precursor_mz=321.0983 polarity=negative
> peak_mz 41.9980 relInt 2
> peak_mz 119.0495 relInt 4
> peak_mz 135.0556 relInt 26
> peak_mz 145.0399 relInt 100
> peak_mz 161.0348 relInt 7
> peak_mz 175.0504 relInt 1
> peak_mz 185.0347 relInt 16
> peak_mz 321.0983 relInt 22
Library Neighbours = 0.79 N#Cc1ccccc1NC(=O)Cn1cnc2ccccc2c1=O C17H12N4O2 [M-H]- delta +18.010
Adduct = [M-H]-
Neutral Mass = 322.1066
Formula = C17H14N4O3
Fragments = 185.0347 C10H5N2O2-, 145.0399 C8H5N2O-, 135.0556 C7H7N2O-
Groups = amide; benzene ring; pyrimidine
Smiles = O=C(Cn1cnc2ccccc2c1=O)NNC(=O)c1ccccc1
Instrument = Orbitrap ID-X
Collision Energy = NCE 30%
